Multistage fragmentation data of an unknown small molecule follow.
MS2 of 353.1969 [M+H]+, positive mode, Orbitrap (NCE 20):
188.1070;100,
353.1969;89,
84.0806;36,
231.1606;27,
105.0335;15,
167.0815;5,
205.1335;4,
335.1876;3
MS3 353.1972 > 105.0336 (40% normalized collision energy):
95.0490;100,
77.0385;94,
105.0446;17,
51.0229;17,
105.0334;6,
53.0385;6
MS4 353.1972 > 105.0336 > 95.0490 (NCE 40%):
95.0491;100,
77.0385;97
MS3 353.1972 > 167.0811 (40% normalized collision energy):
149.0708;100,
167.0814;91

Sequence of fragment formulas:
C20H25N4O2+ -(C13H20N4O)-> C7H5O+
{"formula": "C20H24N4O2", "smiles": "O=C(NC1CCCN(C(=O)c2ccccc2)C1)c1n[nH]c2c1CCCC2"}
